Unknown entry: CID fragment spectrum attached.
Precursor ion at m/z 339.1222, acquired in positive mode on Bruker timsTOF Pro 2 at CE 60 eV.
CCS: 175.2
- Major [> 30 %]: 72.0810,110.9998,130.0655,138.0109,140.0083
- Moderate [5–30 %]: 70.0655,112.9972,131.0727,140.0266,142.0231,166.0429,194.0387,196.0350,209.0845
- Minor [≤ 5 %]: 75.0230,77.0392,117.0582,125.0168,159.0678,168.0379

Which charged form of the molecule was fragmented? [M+H]+
Looking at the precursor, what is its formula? C15H20ClN4O3+
m/z 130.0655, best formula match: C9H8N+
To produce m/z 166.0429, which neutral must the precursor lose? C6H11N3O3
Are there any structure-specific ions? 77.0392 = phenyl, 70.0655 = pyrrolinium (proline/pyrrolidine immonium)
Suggest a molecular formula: C15H19ClN4O3
What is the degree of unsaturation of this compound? 8
Q: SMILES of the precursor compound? CNC(=O)NC(=O)CN(C)C1CCN(c2ccccc2Cl)C1=O
